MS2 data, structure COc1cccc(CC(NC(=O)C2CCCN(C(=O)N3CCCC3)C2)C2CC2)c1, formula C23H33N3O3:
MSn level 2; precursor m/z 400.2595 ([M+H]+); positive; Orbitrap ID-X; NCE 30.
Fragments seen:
strong (>30%): 209.1284 [C11H17N2O2+] 121.0644 [C8H9O+] 175.1116 [C12H15O+]
medium (5-30%): 155.0810 [C7H11N2O2+] 201.0908 [C13H13O2+] 98.0595 [C5H8NO+] 329.1867 [C19H25N2O3+] 226.1550 [C11H20N3O2+]
weak (<5%): 111.0911 [C6H11N2+] 67.0539 [C5H7+] 112.0750 [C6H10NO+] 400.2620 181.1337 [C10H17N2O+]
